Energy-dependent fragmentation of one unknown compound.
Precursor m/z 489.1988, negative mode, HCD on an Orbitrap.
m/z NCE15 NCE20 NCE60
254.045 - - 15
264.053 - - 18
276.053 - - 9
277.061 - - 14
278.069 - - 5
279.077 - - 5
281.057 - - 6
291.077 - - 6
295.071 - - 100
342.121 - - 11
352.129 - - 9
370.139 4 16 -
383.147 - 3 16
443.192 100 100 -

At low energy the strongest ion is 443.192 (C22H27N4O6-), but at high energy 295.071 (C16H11N2O4-) outgrows it.
{"adduct": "[M+HCOO]-", "formula": "C22H28N4O6", "class": "Anthraquinones", "smiles": "O=C1c2c(O)ccc(O)c2C(=O)c2c(NCCNCCO)ccc(NCCNCCO)c21", "name": "mitoxantrone"}
